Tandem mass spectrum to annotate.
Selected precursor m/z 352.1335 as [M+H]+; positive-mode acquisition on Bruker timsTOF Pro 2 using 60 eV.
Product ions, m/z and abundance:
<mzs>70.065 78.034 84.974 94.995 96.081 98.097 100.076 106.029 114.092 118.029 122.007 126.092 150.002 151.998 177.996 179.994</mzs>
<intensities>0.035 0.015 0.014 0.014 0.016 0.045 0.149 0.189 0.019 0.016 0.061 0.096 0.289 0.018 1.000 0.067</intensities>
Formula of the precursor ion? C16H22N3O4S+. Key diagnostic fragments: 100.076 = methylene-morpholinium. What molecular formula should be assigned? C16H21N3O4S. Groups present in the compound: amide; alcohol; tertiary amine; morpholine; furan; thiazole. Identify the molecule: 2-(furan-3-yl)-N-[2-hydroxy-3-(morpholin-4-yl)propyl]-N-methyl-1,3-thiazole-4-carboxamide. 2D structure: CN(CC(O)CN1CCOCC1)C(=O)c1csc(-c2ccoc2)n1.
